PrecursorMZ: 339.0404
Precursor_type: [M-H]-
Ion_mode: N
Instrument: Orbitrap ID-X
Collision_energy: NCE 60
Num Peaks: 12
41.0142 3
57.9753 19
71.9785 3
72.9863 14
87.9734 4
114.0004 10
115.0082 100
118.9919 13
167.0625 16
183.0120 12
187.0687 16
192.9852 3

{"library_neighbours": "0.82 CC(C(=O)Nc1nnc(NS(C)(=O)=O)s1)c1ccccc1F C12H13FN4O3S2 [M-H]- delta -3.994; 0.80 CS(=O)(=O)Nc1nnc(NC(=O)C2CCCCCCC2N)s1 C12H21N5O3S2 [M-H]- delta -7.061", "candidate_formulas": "C10H14F2N4O3S2 (+0.4 ppm), C10H6F2N8O4 (-1.0 ppm), C13H19ClFO3PS (+3.4 ppm), C11H16O10S (+3.7 ppm); 67 CHNOPSFCl formulas within 5 ppm", "formula": "C10H14F2N4O3S2", "rdbe": "5", "smiles": "CS(=O)(=O)Nc1nnc(NC(=O)C2CCCC(F)(F)C2)s1", "name": "3,3-difluoro-N-(5-methanesulfonamido-1,3,4-thiadiazol-2-yl)cyclohexane-1-carboxamide"}
